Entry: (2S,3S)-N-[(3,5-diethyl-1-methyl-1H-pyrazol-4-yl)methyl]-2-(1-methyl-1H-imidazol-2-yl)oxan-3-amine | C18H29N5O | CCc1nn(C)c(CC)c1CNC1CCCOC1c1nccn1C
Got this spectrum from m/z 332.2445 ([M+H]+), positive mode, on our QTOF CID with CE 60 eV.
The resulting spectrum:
productMz 67.042, rel_int 3, assignment C4H5N+; productMz 70.065, rel_int 14, assignment C4H8N+; productMz 80.049, rel_int 3, assignment C5H6N+; productMz 81.058, rel_int 3, assignment C5H7N+; productMz 82.065, rel_int 6, assignment C5H8N+; productMz 94.065, rel_int 4, assignment C6H8N+; productMz 95.061, rel_int 3, assignment C5H7N2+; productMz 96.082, rel_int 2, assignment C6H10N+; productMz 108.081, rel_int 3, assignment C7H10N+; productMz 109.077, rel_int 5, assignment C6H9N2+; productMz 121.077, rel_int 24, assignment C7H9N2+; productMz 123.092, rel_int 65, assignment C7H11N2+; productMz 135.092, rel_int 27, assignment C8H11N2+; productMz 136.100, rel_int 36, assignment C8H12N2+; productMz 151.124, rel_int 100, assignment C9H15N2+
CCS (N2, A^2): 181.5
